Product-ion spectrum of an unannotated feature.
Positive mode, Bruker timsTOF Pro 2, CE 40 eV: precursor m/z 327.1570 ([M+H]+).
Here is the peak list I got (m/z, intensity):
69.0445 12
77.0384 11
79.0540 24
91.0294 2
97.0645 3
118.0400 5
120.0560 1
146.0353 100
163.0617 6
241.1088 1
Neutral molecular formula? C16H18N6O2. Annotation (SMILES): O=C(NC1CC(Cn2cccn2)CC1O)c1ccc2ncnn2c1.
